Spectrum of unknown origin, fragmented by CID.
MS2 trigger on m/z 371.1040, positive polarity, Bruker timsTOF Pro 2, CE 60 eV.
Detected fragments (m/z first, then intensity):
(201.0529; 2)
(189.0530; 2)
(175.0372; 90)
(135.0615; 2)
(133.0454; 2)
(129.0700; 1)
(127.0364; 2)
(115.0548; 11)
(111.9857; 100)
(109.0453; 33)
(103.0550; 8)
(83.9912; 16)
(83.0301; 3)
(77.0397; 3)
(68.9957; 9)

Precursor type [M+H]+; M(neutral) = 371.1040 - 1.0073 = 370.0967 Da.
For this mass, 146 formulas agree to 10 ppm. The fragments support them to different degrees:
C10H17F3N8S2 -0.7 ppm, 100%
C17H17F3N2O2S +1.2 ppm, 100%
C12H15FN8O3S -1.2 ppm, 100%
C14H18F4N2O3S -1.9 ppm, 100%
C11H19FN4O7S +2.4 ppm, 95%
Fragment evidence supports C17H17F3N2O2S and C10H17F3N8S2 equally; accepted formula C17H17F3N2O2S at +1.2 ppm with RDBE 9.
Can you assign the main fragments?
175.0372 C8H6F3O+, loss of C9H12N2OS
115.0548 C9H7+, loss of C8H11F3N2O2S
111.9857 C4H2NOS+, loss of C13H16F3NO
68.9957 CF3+, loss of C16H18N2O2S
Observed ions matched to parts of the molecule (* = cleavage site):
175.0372 *Cc1ccc(OC(F)(F)F)cc1
111.9857 *C(=O)c1cscn1
68.9957 *C(F)(F)F
Compound: CC1(Cc2ccc(OC(F)(F)F)cc2)CCCN1C(=O)c1cscn1; Formula: C17H17F3N2O2S
Note: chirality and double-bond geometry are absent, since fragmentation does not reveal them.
